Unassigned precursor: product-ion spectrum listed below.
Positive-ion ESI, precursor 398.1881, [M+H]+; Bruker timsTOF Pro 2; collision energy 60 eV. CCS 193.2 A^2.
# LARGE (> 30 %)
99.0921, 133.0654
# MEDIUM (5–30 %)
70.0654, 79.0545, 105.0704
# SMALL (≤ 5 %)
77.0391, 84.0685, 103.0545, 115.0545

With [M+H]+ as the ion type, we get M = 398.1881 - 1.0073 = 397.1808.
85 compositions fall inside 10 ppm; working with C22H24FN3O3 (+1.6 ppm; RDBE 12).
Interpretation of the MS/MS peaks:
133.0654 C9H9O+, loss of C13H16FN3O2
105.0704 C8H9+, loss of C14H16FN3O3
99.0921 C5H11N2+, loss of C17H14FNO3
79.0545 C6H7+, loss of C16H18FN3O3
70.0654 C4H8N+, loss of C18H17FN2O3
Annotation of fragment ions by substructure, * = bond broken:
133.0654 *Cc1ccc2c(c1)CCO2
99.0921 *CN1CCN(*)CC1
79.0545 *c1ccc(*)cc1
We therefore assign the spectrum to O=C(CN1CCN(C(=O)Cc2ccc3c(c2)CCO3)CC1)Nc1ccc(F)cc1, a compound of formula C22H24FN3O3.
